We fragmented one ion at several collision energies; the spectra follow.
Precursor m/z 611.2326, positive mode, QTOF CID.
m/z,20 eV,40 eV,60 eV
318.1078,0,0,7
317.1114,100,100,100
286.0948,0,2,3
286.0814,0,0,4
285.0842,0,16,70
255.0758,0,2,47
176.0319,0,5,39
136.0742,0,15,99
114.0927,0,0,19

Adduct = [2M+Na]+
Fragments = 317.1114 C14H18N2NaO5+; 285.0842 C13H14N2NaO4+; 176.0319 C7H7NNaO3+; 136.0742 C6H11NNaO+; 114.0927 C6H12NO+
Formula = C14H18N2O5
Smiles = COCC1(C(=O)O)CCCN1C(=O)c1ccc(OC)nc1
